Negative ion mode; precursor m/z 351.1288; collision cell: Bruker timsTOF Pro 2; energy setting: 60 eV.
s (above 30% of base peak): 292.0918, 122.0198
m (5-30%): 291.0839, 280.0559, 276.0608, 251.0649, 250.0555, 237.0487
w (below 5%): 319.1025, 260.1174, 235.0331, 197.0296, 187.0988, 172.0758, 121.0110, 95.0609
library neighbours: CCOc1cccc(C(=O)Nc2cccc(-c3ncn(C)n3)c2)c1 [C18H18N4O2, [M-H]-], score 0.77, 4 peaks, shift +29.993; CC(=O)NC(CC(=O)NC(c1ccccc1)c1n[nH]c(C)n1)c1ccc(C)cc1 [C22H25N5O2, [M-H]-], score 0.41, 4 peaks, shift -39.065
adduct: [M-H]-
neutral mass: 352.1358
formula: C19H20N4OS
fragments: 319.1025 C18H15N4S-; 237.0487 C14H9N2S-; 122.0198 C7H6S-
groups: amide; thioether; benzene ring; pyridine; pyrazole
smiles: CSc1ccc(C)c(C(=O)Nc2ccc(-n3nc(C)cc3C)nc2)c1
